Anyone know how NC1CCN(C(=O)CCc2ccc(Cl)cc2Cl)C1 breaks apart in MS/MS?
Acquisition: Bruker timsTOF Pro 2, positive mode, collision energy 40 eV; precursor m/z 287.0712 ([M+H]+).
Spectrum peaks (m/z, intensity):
mz,intensity,formula
70.0659,15,C4H8N+
87.0924,20,C4H11N2+
101.0395,4,C8H5+
102.0472,13,C8H6+
137.0159,37,C8H6Cl+
158.9769,82,C7H5Cl2+
172.9926,100,C8H7Cl2+
CCS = 161.2
